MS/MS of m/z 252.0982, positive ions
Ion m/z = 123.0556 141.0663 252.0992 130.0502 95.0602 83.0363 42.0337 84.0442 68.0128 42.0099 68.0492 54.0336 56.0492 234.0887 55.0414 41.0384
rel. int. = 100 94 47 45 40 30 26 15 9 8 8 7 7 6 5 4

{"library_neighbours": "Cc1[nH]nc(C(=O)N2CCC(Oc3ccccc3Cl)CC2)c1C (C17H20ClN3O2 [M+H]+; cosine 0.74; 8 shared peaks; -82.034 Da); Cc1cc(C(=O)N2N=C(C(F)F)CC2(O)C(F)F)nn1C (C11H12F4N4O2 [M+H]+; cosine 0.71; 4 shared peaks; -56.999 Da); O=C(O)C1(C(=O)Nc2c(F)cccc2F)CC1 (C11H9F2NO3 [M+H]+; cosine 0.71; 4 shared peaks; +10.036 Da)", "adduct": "[M+H]+", "formula": "C11H13N3O4", "fragments": "141.0663 C6H9N2O2+; 130.0502 C5H8NO3+; 123.0556 C6H7N2O+; 95.0602 C5H7N2+; 83.0363 C4H5NO+", "name": "(6-methyl-4-oxo-1,4-dihydropyridazin-3-yl)methyl 5-oxopyrrolidine-3-carboxylate", "smiles": "Cc1cc(=O)c(COC(=O)C2CNC(=O)C2)n[nH]1", "instrument": "Orbitrap ID-X", "collision_energy": "NCE 20/30/60 merged"}
